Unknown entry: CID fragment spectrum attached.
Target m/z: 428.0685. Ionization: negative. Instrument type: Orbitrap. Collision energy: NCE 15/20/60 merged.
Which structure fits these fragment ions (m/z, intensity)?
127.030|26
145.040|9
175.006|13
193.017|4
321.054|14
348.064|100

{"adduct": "[M+Cl]-", "formula": "C20H16ClN5O2", "smiles": "Cc1c(NC(c2nnc(-c3ccc(C#N)cc3)o2)C(C)O)ccc(C#N)c1Cl"}
